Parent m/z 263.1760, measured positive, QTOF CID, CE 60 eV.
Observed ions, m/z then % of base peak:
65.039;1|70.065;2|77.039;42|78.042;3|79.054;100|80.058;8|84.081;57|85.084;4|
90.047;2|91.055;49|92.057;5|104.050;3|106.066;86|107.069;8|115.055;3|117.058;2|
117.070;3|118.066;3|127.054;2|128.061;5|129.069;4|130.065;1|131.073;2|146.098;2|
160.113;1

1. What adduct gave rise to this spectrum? [M+H]+
2. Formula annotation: C15H22N2O2
3. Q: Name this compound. 2-phenyl-2-(2,2,6-trimethylmorpholin-4-yl)acetamide
4. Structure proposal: CC1CN(C(C(N)=O)c2ccccc2)CC(C)(C)O1
